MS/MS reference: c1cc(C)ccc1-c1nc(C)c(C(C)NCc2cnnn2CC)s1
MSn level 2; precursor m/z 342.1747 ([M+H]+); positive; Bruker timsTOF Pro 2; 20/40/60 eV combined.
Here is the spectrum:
{98.072, 2} = C4H8N3+
{118.066, 13}
{153.115, 3} = C7H13N4+
{190.070, 100} = C11H12NS+
{216.085, 28} = C13H14NS+
{245.112, 4} = C14H17N2S+
{342.176, 79} = C18H24N5S+
CCS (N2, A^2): 179.7
